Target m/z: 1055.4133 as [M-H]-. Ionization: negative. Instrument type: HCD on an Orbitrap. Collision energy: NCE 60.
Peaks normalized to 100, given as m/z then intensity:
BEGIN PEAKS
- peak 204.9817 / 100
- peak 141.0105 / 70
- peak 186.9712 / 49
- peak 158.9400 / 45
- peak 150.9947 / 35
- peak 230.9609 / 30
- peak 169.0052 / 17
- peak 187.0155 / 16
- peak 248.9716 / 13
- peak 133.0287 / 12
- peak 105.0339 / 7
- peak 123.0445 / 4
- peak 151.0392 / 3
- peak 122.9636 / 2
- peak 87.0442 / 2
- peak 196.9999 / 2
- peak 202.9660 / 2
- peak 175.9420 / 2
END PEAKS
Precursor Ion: C52H73Cl2O18-
Fragments: 248.9716 C9H7Cl2O4-; 230.9609 C9H5Cl2O3-; 204.9817 C8H7Cl2O2-; 186.9712 C8H5Cl2O-; 169.0052 C8H6ClO2-
Formula: C52H74Cl2O18
Rdbe: 15
Smiles: CCc1c(Cl)c(O)c(Cl)c(O)c1C(=O)OC1C(C)OC(OCC2=CC=CCC(O)C(C)=CC(CC)C(OC3OC(C)(C)C(OC(=O)C(C)C)C(O)C3O)C(C)=CC(C)=CCC(C(C)O)OC2=O)C(OC)C1O
Name: Fidaxomicin
